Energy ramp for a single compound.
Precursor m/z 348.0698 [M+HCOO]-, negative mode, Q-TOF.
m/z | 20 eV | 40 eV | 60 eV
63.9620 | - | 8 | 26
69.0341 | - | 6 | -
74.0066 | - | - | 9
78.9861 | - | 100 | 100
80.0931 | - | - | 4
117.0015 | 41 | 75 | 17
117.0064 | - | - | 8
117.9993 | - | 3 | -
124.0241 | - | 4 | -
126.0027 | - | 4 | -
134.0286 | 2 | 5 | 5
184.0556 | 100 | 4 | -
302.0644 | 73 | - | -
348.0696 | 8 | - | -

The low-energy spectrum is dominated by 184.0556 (C7H10N3OS-), the high-energy spectrum by 78.9861 (CH3O2S-).
formula	C11H17N3O3S2
name	1-(1,1-dioxo-1lambda6-thiolan-3-yl)-3-[2-(2-methyl-1,3-thiazol-4-yl)ethyl]urea
smiles	Cc1nc(CCNC(=O)NC2CCS(=O)(=O)C2)cs1
